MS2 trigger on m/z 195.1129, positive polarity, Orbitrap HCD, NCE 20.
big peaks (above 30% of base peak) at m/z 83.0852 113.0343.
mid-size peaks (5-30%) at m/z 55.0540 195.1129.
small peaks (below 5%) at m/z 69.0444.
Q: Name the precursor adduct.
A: [M+H]+
Q: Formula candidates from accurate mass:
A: C10H14N2O2 (+0.5 ppm), C5H15ClN6 (+4.9 ppm)
Q: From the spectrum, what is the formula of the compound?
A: C10H14N2O2
Q: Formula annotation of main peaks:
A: 113.0343 C4H5N2O2+, 83.0852 C6H11+, 55.0540 C4H7+
Q: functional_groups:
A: carboxylic acid, pyrazole
Q: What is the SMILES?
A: C1CCCCC1n1cc(C(=O)O)cn1
